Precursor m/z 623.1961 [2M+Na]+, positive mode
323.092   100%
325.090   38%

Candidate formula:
C17H17ClN2O
Which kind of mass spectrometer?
Bruker timsTOF Pro 2
Which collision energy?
20/40/60 eV combined
Collision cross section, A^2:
232.0
